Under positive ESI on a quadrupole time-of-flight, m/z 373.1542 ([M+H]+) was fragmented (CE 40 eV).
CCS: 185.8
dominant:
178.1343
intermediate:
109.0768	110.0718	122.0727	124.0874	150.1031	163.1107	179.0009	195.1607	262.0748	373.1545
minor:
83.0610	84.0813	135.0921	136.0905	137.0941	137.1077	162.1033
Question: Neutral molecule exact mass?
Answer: 372.1465
Question: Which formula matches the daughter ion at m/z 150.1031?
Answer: C8H12N3+
Question: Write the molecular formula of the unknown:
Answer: C18H21ClN6O
Question: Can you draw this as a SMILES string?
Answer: Cc1cc(N2CCCC(NC(=O)c3n[nH]c4ccc(Cl)cc34)C2)n(C)n1
